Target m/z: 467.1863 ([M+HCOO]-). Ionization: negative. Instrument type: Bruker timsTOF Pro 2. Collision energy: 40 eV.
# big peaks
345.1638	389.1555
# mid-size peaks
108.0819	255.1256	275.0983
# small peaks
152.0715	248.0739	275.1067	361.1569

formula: C21H30N2O5S
fragments: 389.1555 C20H25N2O4S-, 345.1638 C19H25N2O2S-, 248.0739 C13H14NO2S-, 152.0715 C8H10NO2-, 108.0819 C7H10N-
groups: ester; amide; methoxy; sulfonamide; benzene ring; pyrrolidine
smiles: COC(=O)C1(NC(=O)CCc2ccc(S(=O)(=O)N3CCCC3)cc2)CCCCC1
name: methyl 1-{3-[4-(pyrrolidine-1-sulfonyl)phenyl]propanamido}cyclohexane-1-carboxylate
